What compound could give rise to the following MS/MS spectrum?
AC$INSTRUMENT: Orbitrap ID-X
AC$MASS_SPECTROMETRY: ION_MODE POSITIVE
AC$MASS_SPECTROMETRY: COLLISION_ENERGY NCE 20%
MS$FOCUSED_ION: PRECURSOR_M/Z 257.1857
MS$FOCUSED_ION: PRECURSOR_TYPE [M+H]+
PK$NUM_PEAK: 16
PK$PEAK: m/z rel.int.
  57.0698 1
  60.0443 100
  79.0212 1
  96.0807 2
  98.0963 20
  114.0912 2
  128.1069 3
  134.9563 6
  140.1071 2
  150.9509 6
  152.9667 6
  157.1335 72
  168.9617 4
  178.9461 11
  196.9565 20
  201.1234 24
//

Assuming [M+H]+, subtracting the adduct gives 257.1857 - 1.0073 = 256.1784 Da for the neutral.
The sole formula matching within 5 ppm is C13H24N2O3, at -1.1 ppm with RDBE 3.
Fragments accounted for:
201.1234 C9H17N2O3+, loss of butene (C4H8)
157.1335 C8H17N2O+, loss of a Boc group, as isobutene + CO2 (C5H8O2)
128.1069 C7H14NO+, loss of C6H11NO2
98.0963 C6H12N+, loss of C7H13NO3
60.0443 C2H6NO+, loss of C11H19NO2
Parts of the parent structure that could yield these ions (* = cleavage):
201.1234 *OC(=O)N1CCC2(CC1)CC(N)CO2
157.1335 *N1CCC2(CC1)CC(N)CO2
60.0443 *OCC(*)N
Match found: C13H24N2O3 / CC(C)(C)OC(=O)N1CCC2(CC1)CC(N)CO2
